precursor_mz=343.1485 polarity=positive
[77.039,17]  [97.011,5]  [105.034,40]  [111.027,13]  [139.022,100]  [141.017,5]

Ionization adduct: [M+H]+
State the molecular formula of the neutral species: C19H22N2O2S
Structure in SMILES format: CCc1ccsc1C(=O)NC1CCN(C(=O)c2ccccc2)CC1
MS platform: Bruker timsTOF Pro 2
Which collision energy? 40 eV
CCS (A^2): 184.2
